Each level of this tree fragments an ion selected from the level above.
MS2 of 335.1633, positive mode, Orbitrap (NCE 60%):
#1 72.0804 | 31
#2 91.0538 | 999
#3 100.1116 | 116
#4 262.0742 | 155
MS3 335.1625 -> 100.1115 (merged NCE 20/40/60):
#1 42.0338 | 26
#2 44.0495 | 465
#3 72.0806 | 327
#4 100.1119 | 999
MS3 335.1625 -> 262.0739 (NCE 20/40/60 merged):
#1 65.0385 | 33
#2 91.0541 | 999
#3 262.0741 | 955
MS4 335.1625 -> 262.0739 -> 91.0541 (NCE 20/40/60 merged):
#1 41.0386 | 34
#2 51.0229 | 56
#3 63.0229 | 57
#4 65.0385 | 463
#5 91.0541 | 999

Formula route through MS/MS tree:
C17H24ClN4O+ -(C11H10ClN3O)-> C6H14N+
C17H24ClN4O+ -(C4H11N)-> C13H13ClN3O+ -(C6H6ClN3O)-> C7H7+
ADDUCT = [M+H]+
FORMULA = C17H23ClN4O
SMILES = CCN(CC)CCn1ncc(NCc2ccccc2)c(Cl)c1=O
